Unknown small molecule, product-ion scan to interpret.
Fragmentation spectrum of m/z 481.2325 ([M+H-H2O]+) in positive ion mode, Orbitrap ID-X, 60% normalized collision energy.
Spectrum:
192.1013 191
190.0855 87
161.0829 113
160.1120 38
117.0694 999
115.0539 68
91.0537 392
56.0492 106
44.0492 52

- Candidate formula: C27H34N2O7
- Best-matching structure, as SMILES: CCOC(=O)C(CCc1ccccc1)NC(C)C(=O)N1Cc2cc(OC)c(OC)cc2CC1C(=O)O
- Name: Moexipril
